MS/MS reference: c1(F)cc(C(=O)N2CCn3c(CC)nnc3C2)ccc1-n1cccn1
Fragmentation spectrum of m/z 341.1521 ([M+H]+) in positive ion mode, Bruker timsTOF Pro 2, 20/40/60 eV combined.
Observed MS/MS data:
30-100%: 161.051 [C9H6FN2+],189.046 [C10H6FN2O+],341.153 [C17H18FN6O+] | 5-30%: 107.029 [C7H4F+],133.045,134.040 [C8H5FN+],135.039,141.045 [C9H5N2+]
